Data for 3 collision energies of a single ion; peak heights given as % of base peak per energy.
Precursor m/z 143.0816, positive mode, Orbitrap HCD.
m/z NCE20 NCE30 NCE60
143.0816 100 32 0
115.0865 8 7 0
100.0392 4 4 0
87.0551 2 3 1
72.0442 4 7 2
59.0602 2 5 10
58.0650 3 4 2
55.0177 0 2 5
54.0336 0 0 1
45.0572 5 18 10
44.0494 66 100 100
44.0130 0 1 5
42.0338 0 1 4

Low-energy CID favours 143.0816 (C6H11N2O2+), whereas high-energy CID favours 44.0494 (C2H6N+).
Adduct	[M+H-H2O]+
Formula	C6H12N2O3
Class	Fatty Acyls / Fatty acids and conjugates
Smiles	CN(C)NC(=O)CCC(=O)O
Name	Daminozide
